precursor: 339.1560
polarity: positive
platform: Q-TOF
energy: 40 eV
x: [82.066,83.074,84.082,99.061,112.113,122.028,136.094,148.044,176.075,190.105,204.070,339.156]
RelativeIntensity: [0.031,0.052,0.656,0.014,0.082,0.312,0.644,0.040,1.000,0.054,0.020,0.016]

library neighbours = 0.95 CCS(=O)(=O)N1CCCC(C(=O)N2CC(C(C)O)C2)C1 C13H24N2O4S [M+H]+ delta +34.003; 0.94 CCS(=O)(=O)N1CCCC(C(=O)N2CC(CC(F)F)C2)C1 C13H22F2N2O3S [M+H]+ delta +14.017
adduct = [M+H]+
formula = C14H24F2N2O3S
smiles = CCS(=O)(=O)N1CCCC(C(=O)N2CC(C)(CC(F)F)C2)C1
